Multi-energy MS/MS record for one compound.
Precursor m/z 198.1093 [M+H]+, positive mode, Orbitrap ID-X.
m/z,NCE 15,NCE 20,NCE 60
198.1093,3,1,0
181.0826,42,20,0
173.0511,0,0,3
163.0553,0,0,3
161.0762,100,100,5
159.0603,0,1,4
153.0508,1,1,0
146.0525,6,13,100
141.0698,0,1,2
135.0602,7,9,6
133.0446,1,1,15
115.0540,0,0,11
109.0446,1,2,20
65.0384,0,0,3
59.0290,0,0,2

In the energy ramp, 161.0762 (C11H10F+) starts as the base peak and 146.0525 (C10H7F+) ends as it.
formula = C11H13F2N
smiles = NCC(=CF)CCc1ccc(F)cc1
name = Mofegiline
